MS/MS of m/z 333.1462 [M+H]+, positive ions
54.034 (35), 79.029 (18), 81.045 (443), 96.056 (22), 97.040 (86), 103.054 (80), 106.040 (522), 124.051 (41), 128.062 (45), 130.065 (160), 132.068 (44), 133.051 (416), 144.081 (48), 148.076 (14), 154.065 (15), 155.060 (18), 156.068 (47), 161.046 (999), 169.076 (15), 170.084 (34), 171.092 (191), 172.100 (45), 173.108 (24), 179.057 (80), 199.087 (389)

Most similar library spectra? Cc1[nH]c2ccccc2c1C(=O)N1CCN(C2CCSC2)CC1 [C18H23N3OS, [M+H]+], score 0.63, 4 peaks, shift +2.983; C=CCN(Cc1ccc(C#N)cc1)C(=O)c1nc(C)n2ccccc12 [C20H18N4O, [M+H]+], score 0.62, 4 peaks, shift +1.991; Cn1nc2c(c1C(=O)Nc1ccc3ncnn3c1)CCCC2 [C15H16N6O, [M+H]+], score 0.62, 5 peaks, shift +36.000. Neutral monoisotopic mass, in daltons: 332.1386. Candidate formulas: C15H25FN2OS2 (-0.9 ppm), C18H16N6O (+1.1 ppm), C9H25ClN6O3S (-2.5 ppm), C17H29ClS2 (-3.0 ppm), C17H26ClFOS (+3.7 ppm); 31 CHNOPSFCl formulas within 5 ppm. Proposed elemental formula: C18H16N6O. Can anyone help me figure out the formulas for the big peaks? 161.046 C7H5N4O+; 133.051 C6H5N4+; 81.045 C4H5N2+. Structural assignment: Cc1cc(C)n(-c2ccc(C(=O)Nc3cn4cccnc4n3)cc2)n1. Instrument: Orbitrap ID-X. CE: NCE 60.
